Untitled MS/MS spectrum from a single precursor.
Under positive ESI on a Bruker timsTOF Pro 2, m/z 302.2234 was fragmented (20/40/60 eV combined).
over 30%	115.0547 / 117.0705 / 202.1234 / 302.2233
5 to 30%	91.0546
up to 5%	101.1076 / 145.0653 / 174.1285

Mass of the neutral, [M+H]+ basis: 302.2234 - 1.0073 = 301.2161 Da
8 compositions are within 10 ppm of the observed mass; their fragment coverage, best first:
C18H27N3O +2.4 ppm, 100%
C8H25F2N9O +3.7 ppm, 33%
C11H24FN9 +7.5 ppm, 10%
The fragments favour C18H27N3O (+2.4 ppm; RDBE 7).
Working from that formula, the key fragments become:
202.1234 C13H16NO+, loss of C5H12N2
145.0653 C10H9O+, loss of C8H19N3
117.0705 C9H9+, loss of C9H19N3O
115.0547 C9H7+, loss of C9H21N3O
91.0546 C7H7+, loss of C11H21N3O
Result: N-[2-(4-methylpiperazin-1-yl)propyl]-1-phenylcyclopropane-1-carboxamide | C18H27N3O | CC(CNC(=O)C1(c2ccccc2)CC1)N1CCN(C)CC1
